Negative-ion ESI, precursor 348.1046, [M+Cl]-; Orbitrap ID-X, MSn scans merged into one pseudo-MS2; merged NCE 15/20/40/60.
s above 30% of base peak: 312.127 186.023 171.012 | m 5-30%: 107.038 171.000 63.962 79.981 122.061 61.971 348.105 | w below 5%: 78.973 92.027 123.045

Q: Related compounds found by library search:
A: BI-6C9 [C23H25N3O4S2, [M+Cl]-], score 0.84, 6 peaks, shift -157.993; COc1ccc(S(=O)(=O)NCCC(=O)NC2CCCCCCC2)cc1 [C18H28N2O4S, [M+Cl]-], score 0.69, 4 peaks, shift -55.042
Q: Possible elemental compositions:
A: C8H23N7O2S2 (-0.9 ppm), C15H23NO4S (+1.3 ppm), C18H20ClN3 (+2.0 ppm), C12H24FNO5S (-2.3 ppm); 17 CHNOPSFCl formulas within 5 ppm
Q: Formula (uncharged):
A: C15H23NO4S
Q: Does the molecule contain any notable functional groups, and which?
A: alcohol; methoxy; sulfonamide; benzene ring
Q: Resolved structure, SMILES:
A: COc1cccc(S(=O)(=O)NCC(O)C2CCCCC2)c1
